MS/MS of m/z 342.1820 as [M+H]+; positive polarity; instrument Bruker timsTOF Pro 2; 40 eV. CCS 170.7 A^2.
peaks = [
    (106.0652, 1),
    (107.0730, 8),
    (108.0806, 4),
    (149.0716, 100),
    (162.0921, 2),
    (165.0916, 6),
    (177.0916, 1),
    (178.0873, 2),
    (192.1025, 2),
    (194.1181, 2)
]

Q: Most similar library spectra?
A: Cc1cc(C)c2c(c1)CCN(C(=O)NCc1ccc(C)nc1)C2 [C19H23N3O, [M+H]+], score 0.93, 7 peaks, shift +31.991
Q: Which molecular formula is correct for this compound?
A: C19H23N3O3
Q: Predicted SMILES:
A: COc1cc2c(cc1OC)CN(C(=O)NCc1ccc(C)nc1)CC2
